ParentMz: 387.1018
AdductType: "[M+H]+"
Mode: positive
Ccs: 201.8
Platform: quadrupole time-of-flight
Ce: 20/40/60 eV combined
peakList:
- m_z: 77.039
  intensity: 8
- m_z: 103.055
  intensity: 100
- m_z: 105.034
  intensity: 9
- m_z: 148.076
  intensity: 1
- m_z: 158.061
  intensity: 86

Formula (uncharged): C19H18N2O5S. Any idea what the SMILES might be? CN(C)S(=O)(=O)c1ccc(C(=O)OCc2ncc(-c3ccccc3)o2)cc1.
